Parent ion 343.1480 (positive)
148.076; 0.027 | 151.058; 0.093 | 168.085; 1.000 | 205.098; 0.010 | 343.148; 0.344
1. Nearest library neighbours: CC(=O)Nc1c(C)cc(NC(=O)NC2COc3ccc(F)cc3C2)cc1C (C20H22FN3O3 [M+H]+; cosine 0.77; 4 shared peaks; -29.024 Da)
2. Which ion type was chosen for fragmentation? [M+H]+
3. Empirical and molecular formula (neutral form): C19H22N2O2S
4. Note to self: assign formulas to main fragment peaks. 168.085 C9H14NS+, 151.058 C9H11S+
5. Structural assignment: CC(=O)Nc1ccc(CC(=O)Nc2sc3c(c2C)CCCC3)cc1
6. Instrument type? Bruker timsTOF Pro 2
7. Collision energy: 20 eV
8. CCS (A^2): 183.2
